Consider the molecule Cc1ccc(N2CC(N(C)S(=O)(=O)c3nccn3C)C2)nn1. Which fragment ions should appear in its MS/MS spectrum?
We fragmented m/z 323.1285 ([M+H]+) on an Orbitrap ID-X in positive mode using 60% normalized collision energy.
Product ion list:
80.0490 7 | 83.0600 23 = C4H7N2+ | 93.0443 6 = C5H5N2+ | 95.0600 9 = C5H7N2+ | 107.0599 6 = C6H7N2+ | 110.0708 5 = C5H8N3+ | 121.0756 12 = C7H9N2+ | 122.0709 29 = C6H8N3+ | 133.0631 5 = C7H7N3+ | 134.0709 16 = C7H8N3+ | 136.0866 5 = C7H10N3+ | 148.0865 100 = C8H10N3+
